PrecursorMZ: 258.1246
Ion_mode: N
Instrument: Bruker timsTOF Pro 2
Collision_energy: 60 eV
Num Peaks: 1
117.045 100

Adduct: [M-H]-
Formula: C14H17N3O2
Fragments: 117.045 C7H5N2-
Smiles: CC1C(O)CCCN1C(=O)c1cc2cccnc2[nH]1
